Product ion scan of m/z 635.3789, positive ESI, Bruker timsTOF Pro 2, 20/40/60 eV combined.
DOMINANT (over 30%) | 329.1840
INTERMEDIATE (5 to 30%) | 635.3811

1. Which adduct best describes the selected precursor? [2M+Na]+
2. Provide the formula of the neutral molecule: C17H26N2O3
